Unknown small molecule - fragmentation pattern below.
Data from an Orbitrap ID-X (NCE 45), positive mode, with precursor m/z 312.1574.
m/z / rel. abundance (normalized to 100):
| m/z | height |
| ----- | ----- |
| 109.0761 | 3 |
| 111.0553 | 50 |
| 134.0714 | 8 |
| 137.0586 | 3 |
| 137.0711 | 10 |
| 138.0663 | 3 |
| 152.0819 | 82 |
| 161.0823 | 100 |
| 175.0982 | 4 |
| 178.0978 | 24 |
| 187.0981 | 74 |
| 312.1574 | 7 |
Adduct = [M+H]+
Neutral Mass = 311.1495
Fragments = 187.0981 C10H11N4+; 178.0978 C9H12N3O+; 161.0823 C8H9N4+; 152.0819 C7H10N3O+; 111.0553 C5H7N2O+
Formula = C15H17N7O
Rdbe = 11
Groups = methoxy; aniline nitrogen; piperazine; pyrazole; pyrimidine
Smiles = COc1cc(N2CCN(c3ccn4nccc4n3)CC2)ncn1
